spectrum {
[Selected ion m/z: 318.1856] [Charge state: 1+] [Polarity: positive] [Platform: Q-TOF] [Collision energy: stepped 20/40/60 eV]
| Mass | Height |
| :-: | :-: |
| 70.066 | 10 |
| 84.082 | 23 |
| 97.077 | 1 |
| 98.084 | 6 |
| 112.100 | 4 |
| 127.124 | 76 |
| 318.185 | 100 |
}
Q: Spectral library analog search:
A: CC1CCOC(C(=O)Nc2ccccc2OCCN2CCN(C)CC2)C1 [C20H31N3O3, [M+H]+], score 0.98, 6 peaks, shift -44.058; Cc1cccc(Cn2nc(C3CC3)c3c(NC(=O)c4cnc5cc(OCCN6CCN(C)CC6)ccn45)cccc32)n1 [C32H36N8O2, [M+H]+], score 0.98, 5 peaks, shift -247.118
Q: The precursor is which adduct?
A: [M+H]+
Q: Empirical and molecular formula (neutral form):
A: C14H27N3O3S
Q: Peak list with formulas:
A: 127.124 C7H15N2+; 84.082 C5H10N+; 70.066 C4H8N+
Q: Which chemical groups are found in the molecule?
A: amide; sulfone; tertiary amine; piperazine
Q: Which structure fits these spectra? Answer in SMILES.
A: CC(C(=O)NCC1CCCCS1(=O)=O)N1CCN(C)CC1
